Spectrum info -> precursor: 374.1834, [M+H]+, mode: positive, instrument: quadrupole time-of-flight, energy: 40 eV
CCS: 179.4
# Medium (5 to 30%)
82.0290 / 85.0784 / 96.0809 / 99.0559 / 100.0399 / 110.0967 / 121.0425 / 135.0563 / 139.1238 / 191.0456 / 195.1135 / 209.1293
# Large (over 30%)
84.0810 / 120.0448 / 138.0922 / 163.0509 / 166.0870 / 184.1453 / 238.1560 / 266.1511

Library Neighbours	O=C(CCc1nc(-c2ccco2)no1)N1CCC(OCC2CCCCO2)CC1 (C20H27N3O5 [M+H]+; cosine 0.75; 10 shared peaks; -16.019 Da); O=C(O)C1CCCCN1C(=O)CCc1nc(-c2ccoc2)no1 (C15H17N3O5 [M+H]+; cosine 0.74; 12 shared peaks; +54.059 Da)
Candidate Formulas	C11H20F5N9 (-0.2 ppm), C18H23N5O4 (+3.0 ppm), C13H23F4N5O3 (+6.5 ppm), C19H24FN5S (+6.6 ppm), C18H26ClF2N3O (+7.7 ppm); 64 CHNOPSFCl formulas within 10 ppm
Formula	C18H23N5O4
Fragments	238.1560 C12H20N3O2+; 184.1453 C9H18N3O+; 166.0870 C9H12NO2+; 163.0509 C8H7N2O2+; 139.1238 C8H15N2+; 138.0922 C8H12NO+; 120.0448 C7H6NO+; 84.0810 C5H10N+
Smiles	O=C(CCc1nc(-c2ccco2)no1)N1CCCC(N2CCNCC2=O)C1
Name	1-(1-{3-[3-(furan-2-yl)-1,2,4-oxadiazol-5-yl]propanoyl}piperidin-3-yl)piperazin-2-one
